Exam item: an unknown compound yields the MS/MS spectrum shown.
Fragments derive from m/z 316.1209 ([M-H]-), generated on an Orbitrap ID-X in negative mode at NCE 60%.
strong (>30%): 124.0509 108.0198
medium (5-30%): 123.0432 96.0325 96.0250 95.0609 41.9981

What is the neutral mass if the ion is [M-H]-? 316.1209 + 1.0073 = 317.1282 Da.
Entry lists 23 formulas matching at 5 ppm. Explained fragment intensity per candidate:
C10H17ClFN9 +0.7 ppm, 90%
C18H15N5O +1.6 ppm, 90%
C15H16FN5O2 -2.0 ppm, 100%
C10H19N7O3S +3.7 ppm, 100%
Coverage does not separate C15H16FN5O2 from C10H19N7O3S; the formula is C15H16FN5O2 (-2.0 ppm, RDBE 10).
Diagnostic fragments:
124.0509 C5H6N3O-, loss of C10H9FN2O
123.0432 C5H5N3O-, loss of C10H10FN2O
108.0198 C4H2N3O-, loss of C11H13FN2O
96.0250 C5H3FN-, loss of C10H12N4O2
41.9981 CNO-, loss of C14H15FN4O; cyanate
Bond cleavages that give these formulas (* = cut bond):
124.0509 *n1cc(NC(C)=O)cn1
123.0432 *n1cc(NC(C)=O)cn1
108.0198 *C(=O)Nc1cnn(*)c1
96.0250 *c1ccncc1F
Identified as N-{1-[1-(3-fluoropyridine-4-carbonyl)pyrrolidin-3-yl]-1H-pyrazol-4-yl}acetamide (C15H16FN5O2); SMILES: CC(=O)Nc1cnn(C2CCN(C(=O)c3ccncc3F)C2)c1
